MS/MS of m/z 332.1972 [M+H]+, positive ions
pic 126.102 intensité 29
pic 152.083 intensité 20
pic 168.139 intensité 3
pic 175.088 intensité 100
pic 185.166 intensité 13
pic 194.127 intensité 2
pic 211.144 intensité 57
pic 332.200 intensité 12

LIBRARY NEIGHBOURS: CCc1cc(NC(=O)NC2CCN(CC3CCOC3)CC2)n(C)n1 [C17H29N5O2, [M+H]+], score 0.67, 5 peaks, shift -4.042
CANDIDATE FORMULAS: C18H25N3O3 (+1.0 ppm), C16H30NO4P (-4.0 ppm), C12H27F2N3O5 (-5.9 ppm); 24 CHNOPSFCl formulas within 10 ppm
FORMULA: C18H25N3O3
FRAGMENTS: 175.088 C10H11N2O+, 152.083 C7H10N3O+
GROUPS: amide, alcohol, pyridine
SMILES: O=C(NC1CC(O)C12CCOCC2)c1ccc(NCC2CC2)nc1
INSTRUMENT: Bruker timsTOF Pro 2
COLLISION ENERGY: 20 eV
CCS: 215.5
